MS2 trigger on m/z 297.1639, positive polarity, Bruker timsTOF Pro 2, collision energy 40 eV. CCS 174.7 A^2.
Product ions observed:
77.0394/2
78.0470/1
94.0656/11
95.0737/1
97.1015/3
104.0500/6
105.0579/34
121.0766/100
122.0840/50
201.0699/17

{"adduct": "[M+H]+", "formula": "C15H24N2O2S", "groups": "aniline nitrogen; sulfonamide; benzene ring", "smiles": "CS(=O)(=O)Nc1cc(NC2CCCCCC2)ccc1C", "name": "N-[5-(cycloheptylamino)-2-methylphenyl]methanesulfonamide"}
